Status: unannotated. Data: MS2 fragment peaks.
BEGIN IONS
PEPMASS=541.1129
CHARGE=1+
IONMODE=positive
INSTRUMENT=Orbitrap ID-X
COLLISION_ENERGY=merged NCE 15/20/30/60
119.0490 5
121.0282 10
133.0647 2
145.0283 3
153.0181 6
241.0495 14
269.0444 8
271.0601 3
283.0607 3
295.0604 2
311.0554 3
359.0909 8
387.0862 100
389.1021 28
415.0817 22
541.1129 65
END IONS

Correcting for [M+H]+, the parent compound comes out at 541.1129 - 1.0073 = 540.1056 Da.
Considering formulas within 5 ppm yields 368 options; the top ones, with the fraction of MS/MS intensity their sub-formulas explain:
C30H20O10 0.0 ppm, 100%
C26H16F4N4O5 -0.1 ppm, 100%
C24H13FN10O5 +0.3 ppm, 100%
C28H22F2O7S +0.4 ppm, 100%
Parsimony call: C30H20O10 (0.0 ppm, RDBE 21) beats C26H16F4N4O5, which covers the fragments equally but needs more heteroatom kinds.
My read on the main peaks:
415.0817 C24H15O7+, loss of C6H6O3
389.1021 C23H17O6+, loss of C7H4O4
387.0862 C23H15O6+, loss of C7H6O4
359.0909 C22H15O5+, loss of C8H6O5
269.0444 C15H9O5+, loss of C15H12O5
241.0495 C14H9O4+, loss of C16H12O6
121.0282 C7H5O2+, loss of C23H16O8
Fragment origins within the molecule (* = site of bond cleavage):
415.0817 *C(=O)C(c1c(O)cc(O)c2c(=O)cc(-c3ccc(O)cc3)oc12)C(*)c1ccc(O)cc1
389.1021 *C(c1ccc(O)cc1)C(*)c1c(O)cc(O)c2c(=O)cc(-c3ccc(O)cc3)oc12
387.0862 *C(c1ccc(O)cc1)C(*)c1c(O)cc(O)c2c(=O)cc(-c3ccc(O)cc3)oc12
269.0444 *c1c(O)cc(O)c2c(=O)cc(-c3ccc(O)cc3)oc12
Best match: Volkensiflavone (C30H20O10), SMILES c1cc(O)ccc1-c1cc(=O)c2c(O)cc(O)c(C3C(=O)c4c(O)cc(O)cc4OC3c3ccc(O)cc3)c2o1
Compound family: Flavonoids / Biflavonoids and polyflavonoids
